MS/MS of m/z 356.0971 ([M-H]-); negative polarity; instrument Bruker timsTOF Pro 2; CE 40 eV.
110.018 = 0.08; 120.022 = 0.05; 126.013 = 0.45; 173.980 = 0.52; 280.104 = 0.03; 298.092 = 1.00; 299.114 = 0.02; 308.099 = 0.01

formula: C16H20FNO5S
rdbe: 7
groups: carboxylic acid; sulfonamide; benzene ring; piperidine; aryl fluoride
smiles: O=C(O)COc1ccc(S(=O)(=O)N2CCCC(C3CC3)C2)cc1F
name: 2-{4-[(3-cyclopropylpiperidin-1-yl)sulfonyl]-2-fluorophenoxy}acetic acid
